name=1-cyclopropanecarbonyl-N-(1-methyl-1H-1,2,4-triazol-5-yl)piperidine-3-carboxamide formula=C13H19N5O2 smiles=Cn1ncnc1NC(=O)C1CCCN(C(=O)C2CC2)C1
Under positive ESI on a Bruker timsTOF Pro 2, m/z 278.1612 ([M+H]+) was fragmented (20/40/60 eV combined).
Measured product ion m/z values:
medium (5–30 %)	69.034 [C4H5O+] / 152.107 [C9H14NO+]
strong (> 30 %)	84.081 [C5H10N+] / 99.067 [C3H7N4+] / 112.076 [C6H10NO+] / 180.102 [C10H14NO2+] / 210.135 [C9H16N5O+] / 278.162 [C13H20N5O2+]
CCS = 159.5
